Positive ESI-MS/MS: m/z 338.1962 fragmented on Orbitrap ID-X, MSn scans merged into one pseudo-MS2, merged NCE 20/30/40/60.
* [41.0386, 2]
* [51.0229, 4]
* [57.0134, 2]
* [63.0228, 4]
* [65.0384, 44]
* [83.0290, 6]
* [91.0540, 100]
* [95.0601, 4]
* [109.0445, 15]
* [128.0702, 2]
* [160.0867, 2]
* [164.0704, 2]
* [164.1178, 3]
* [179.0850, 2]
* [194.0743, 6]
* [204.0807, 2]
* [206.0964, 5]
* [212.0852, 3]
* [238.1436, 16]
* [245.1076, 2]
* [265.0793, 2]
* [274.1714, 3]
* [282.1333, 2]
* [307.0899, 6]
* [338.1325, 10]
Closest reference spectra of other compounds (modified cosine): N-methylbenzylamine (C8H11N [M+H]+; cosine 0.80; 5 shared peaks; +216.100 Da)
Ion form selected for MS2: [M+H]+
Candidate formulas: C18H27NO5 (0.0 ppm), C14H23F4N5 (-0.1 ppm), C19H31NS2 (-2.6 ppm), C12H28N5O4P (+3.1 ppm), C11H25ClFN9 (-4.8 ppm); 13 CHNOPSFCl formulas within 5 ppm
What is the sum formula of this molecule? C18H27NO5
What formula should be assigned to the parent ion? C18H28NO5+
SMILES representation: CC(C)(C)OC(=O)N1CC(CO)OC(COCc2ccccc2)C1
